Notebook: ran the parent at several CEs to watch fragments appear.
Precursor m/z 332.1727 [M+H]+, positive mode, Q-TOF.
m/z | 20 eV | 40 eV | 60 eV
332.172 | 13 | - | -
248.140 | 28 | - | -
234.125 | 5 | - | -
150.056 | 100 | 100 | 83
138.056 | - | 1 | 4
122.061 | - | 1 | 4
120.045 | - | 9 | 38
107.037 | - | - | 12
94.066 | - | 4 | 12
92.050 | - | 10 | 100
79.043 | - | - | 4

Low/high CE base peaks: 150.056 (C8H8NO2+) / 92.050 (C6H6N+).
Note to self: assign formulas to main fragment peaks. 248.140 C13H18N3O2+; 150.056 C8H8NO2+; 120.045 C7H6NO+; 94.066 C6H8N+; 92.050 C6H6N+. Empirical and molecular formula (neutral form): C16H21N5O3. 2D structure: COc1nc(C)ccc1C(=O)N1CCN(Cc2noc(C)n2)CC1.
